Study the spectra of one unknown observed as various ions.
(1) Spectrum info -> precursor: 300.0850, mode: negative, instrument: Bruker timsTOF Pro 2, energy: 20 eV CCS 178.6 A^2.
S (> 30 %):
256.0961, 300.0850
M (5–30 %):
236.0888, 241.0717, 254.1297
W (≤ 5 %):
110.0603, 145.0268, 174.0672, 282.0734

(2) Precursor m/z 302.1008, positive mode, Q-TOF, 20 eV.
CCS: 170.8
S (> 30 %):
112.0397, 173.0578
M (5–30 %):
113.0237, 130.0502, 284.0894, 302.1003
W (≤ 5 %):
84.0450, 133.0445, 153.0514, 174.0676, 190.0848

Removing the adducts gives 301.0923 from 300.0850 as [M-H]-, 301.0935 from 302.1008 as [M+H]+.
FORMULA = C14H14F3NO3
FRAGMENTS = from the [M+H]+ precursor, 284.0894 C14H13F3NO2+; 173.0578 C9H8F3+; 130.0502 C5H8NO3+; 113.0237 C5H5O3+; 112.0397 C5H6NO2+
SMILES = CC(NC(=O)C1CC1C(=O)O)c1ccc(C(F)(F)F)cc1
